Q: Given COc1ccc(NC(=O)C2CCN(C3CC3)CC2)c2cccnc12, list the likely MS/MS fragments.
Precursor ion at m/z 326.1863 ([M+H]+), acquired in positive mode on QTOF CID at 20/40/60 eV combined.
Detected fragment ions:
80.050	36
82.065	43
94.065	39
96.081	62
109.076	173
110.096	30
117.057	27
120.081	32
122.096	131
124.113	164
134.097	89
144.069	67
145.076	49
152.108	560
160.064	76
173.071	147
175.087	69
326.187	999
CCS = 184.7
